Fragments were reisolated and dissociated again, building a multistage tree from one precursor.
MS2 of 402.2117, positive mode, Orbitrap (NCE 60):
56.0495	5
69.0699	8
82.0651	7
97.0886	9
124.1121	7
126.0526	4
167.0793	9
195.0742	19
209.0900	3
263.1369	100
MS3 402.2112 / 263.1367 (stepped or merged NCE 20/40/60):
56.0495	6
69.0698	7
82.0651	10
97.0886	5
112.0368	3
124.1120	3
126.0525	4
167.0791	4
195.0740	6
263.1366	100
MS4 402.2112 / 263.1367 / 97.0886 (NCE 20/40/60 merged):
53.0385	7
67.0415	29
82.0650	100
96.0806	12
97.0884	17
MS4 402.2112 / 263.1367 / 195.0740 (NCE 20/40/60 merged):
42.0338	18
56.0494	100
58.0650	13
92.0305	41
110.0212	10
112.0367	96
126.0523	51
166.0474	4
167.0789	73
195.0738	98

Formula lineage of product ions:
C18H27F3N5O2+, minus C6H9N3O gives C12H18F3N2O+, minus C6H7F3NO gives C6H11N+
C18H27F3N5O2+, minus C6H9N3O gives C12H18F3N2O+, minus C5H8 gives C7H10F3N2O+
1. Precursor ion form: [M+H]+
2. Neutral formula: C18H26F3N5O2
3. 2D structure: COc1nccnc1N(C)CC1CCN(C2CCN(CC(F)(F)F)C2=O)CC1
